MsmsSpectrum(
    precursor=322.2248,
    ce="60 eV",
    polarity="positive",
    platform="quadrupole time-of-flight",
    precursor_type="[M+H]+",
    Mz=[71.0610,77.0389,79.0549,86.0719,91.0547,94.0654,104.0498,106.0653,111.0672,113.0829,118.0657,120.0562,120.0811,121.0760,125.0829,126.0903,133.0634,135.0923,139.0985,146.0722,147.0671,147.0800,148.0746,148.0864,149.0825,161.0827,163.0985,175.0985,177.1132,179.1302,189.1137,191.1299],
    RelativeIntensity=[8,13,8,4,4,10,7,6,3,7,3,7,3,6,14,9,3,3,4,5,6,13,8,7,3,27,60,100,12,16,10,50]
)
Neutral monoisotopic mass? 321.2165
What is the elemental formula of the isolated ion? C16H28N5O2+
Annotate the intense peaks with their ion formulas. 191.1299 C10H15N4+; 175.0985 C9H11N4+; 163.0985 C8H11N4+
Identify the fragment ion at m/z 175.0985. C9H11N4+
What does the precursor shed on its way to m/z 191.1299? C6H13NO2
Best-fit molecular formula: C16H27N5O2
Determine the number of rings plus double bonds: 6
Which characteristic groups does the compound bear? amide, alcohol
Structure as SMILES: CC1CC(C(=O)NCC2CC(c3nnc(N(C)C)[nH]3)CC2O)C1
